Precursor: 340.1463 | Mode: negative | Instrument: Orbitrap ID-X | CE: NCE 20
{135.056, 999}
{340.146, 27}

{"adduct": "[M-H]-", "candidate_formulas": "C19H20FN3O2 (-1.1 ppm), C22H19N3O (+2.2 ppm), C14H20F5N3O (+2.7 ppm); 24 CHNOPSFCl formulas within 5 ppm", "formula": "C19H20FN3O2", "smiles": "NC(=O)c1ccc(NC(=O)N2CCCC2Cc2ccc(F)cc2)cc1"}
